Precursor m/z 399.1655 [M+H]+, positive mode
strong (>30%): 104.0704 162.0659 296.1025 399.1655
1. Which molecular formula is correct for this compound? C20H22N4O5
2. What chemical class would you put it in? Depsides and depsidones
3. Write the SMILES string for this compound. c1cc(N=C(N)N)ccc1C(=O)Oc1ccc(CC(=O)OCC(=O)N(C)C)cc1
4. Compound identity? Camostat Mesilate
5. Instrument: Orbitrap ID-X
6. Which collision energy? NCE 20%
